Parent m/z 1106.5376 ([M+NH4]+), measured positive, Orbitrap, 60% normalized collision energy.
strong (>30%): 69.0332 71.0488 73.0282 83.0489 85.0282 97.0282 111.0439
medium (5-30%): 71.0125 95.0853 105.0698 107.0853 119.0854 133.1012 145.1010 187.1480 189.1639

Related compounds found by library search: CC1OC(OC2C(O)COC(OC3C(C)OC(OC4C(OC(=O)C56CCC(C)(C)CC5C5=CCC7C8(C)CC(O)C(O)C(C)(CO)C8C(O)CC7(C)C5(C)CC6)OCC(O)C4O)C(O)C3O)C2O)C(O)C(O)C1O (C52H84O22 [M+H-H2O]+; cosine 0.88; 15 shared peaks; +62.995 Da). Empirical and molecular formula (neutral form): C52H80O24. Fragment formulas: 97.0282 C5H5O2+; 85.0282 C4H5O2+; 73.0282 C3H5O2+; 71.0488 C4H7O+; 71.0125 C3H3O2+; 69.0332 C4H5O+. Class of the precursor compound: Prenol lipids / Terpene glycosides. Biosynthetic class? Terpenoids > Triterpenoids > Oleanane triterpenoids. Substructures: carboxylic acid; ester; alcohol; glycoside. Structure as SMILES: CC1OC(OC2C(OC(=O)C34CCC(C)(C)CC3C3=CCC5C6(C)CC(O)C(OC7OC(C(=O)O)C(O)C(O)C7O)C(C)(C(=O)O)C6CCC5(C)C3(C)CC4)OCC(O)C2O)C(O)C(O)C1OC1OCC(O)C(O)C1O. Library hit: 3-GluA-28-Xyl(1-4)Rha(1-2)Ara Medicagenic acid (NMR).
